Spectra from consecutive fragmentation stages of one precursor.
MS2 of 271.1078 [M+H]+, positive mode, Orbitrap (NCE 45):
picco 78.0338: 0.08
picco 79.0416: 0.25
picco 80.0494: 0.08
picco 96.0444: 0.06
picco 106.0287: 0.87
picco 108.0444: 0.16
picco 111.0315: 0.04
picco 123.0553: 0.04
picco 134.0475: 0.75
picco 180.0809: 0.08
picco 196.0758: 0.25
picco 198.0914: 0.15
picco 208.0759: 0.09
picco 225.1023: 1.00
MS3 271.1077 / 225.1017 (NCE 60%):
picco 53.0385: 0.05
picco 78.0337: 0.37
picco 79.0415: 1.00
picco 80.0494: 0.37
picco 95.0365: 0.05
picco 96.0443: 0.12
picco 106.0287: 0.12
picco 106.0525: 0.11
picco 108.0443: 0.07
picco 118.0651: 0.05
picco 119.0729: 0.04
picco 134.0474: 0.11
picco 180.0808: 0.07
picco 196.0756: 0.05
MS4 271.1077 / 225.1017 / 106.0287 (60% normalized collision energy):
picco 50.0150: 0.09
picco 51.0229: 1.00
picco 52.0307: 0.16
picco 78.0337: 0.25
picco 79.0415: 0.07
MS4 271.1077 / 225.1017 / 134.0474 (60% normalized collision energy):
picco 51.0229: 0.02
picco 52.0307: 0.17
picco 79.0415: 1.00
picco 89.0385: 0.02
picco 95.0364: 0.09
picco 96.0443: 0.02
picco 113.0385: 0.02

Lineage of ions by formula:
C15H15N2O3+, minus CH2O2 gives C14H13N2O+, minus C8H9N gives C6H4NO+
C15H15N2O3+, minus CH2O2 gives C14H13N2O+, minus C7H7 gives C7H6N2O+
Q: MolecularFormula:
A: C15H14N2O3
Q: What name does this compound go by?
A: 3-phenyl-2-[(pyridin-3-yl)formamido]propanoic acid
Q: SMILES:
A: O=C(NC(Cc1ccccc1)C(=O)O)c1cccnc1
